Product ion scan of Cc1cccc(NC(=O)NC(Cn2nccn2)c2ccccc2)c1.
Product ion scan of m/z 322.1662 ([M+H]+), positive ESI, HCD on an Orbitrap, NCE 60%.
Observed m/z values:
**+++, over 30%** 103.0541, 108.0807, 118.0651
**++, 5 to 30%** 70.0398, 91.0541, 93.0572, 117.0573, 120.0807, 145.0761, 155.0604, 172.0871
**+, up to 5%** 94.0399
